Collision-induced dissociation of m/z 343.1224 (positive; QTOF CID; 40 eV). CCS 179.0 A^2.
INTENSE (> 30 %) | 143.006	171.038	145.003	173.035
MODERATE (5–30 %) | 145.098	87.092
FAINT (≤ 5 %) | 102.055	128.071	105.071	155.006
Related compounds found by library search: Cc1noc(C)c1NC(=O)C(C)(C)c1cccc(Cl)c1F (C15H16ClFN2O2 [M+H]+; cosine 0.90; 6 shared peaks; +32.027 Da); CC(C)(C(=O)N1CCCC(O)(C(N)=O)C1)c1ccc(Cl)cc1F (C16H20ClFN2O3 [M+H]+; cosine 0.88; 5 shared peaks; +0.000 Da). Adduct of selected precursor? [M+H]+. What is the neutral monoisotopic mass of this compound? 342.1146. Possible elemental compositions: C17H18N4O2S (+0.2 ppm), C16H20ClFN2O3 (+1.4 ppm), C11H20F2N4O4S (-6.5 ppm), C9H14F4N8O2 (-7.2 ppm); 75 CHNOPSFCl formulas within 10 ppm. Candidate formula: C16H20ClFN2O3. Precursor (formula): C16H21ClFN2O3+. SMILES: CC(C)(C(=O)N1CCN(C(=O)CO)CC1)c1ccc(Cl)cc1F.
